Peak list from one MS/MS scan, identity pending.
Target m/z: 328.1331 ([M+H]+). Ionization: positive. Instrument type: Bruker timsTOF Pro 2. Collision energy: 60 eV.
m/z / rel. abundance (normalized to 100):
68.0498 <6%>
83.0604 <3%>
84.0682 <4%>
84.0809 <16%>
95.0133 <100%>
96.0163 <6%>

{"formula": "C14H21N3O4S", "smiles": "o1cccc1C(=O)N1CCN(S(=O)(=O)N2CCCCC2)CC1"}
